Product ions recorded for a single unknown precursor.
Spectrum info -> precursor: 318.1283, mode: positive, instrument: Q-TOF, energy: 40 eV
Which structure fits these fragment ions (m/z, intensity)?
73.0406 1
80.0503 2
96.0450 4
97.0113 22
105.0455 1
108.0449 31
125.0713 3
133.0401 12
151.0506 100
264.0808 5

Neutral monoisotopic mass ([M+H]+): 318.1283 - 1.0073 = 317.1210 Da
Exam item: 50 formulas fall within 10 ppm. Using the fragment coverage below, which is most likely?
C13H20FN3O3S +0.3 ppm, 100%
C16H19N3O2S +3.9 ppm, 100%
C13H17F2N3O4 +7.3 ppm, 100%
Equal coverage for C16H19N3O2S and C13H17F2N3O4 in the MS/MS; the formula we report is C16H19N3O2S (+3.9 ppm, RDBE 9).
Given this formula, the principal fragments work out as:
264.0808 C12H14N3O2S+, loss of C4H6
151.0506 C7H7N2O2+, loss of C9H13NS
133.0401 C7H5N2O+, loss of C9H15NOS
108.0449 C6H6NO+, loss of C10H14N2OS
97.0113 C5H5S+, loss of C11H15N3O2
96.0450 C5H6NO+, loss of C11H14N2OS
Observed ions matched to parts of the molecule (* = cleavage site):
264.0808 *Oc1ccc(CNC(=O)NCc2cccs2)cn1
151.0506 *Oc1ccc(CNC(*)=O)cn1
133.0401 *C(=O)NCc1ccc(*)nc1
97.0113 *Cc1cccs1
Pretty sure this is O=C(NCc1ccc(OCC2CC2)nc1)NCc1cccs1 - formula checks out as C16H19N3O2S.
